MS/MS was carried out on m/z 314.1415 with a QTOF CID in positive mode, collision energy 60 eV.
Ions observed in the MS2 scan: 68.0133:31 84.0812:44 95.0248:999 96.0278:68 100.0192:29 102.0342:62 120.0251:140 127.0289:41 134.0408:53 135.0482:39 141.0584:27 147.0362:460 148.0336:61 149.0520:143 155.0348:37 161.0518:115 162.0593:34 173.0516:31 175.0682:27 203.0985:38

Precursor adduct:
[M+H]+
What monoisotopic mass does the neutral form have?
313.1339
What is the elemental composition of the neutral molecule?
C16H16FN5O
Can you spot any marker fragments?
84.0812 = tetrahydropyridinium (piperidine type)
Compound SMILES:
N#Cc1ccc(N2CCCC(NC(=O)c3cn[nH]c3)C2)c(F)c1
